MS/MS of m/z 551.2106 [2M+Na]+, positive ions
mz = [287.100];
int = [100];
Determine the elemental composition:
C13H16N2O4
Which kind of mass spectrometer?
Bruker timsTOF Pro 2
Which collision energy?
20 eV
Collision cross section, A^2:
219.5
